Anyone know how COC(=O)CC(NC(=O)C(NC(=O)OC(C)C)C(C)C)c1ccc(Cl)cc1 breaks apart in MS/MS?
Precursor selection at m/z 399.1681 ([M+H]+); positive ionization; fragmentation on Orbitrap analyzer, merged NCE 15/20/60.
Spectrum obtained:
strong (>30%): 72.0806 98.0600 116.0705 155.0257 214.0631
medium (5-30%): 55.0542 117.1022 140.0262 144.0655 158.1174 165.0103 186.1125 197.0364 203.1392 313.1315 399.1682
weak (<5%): 137.0154 367.1419
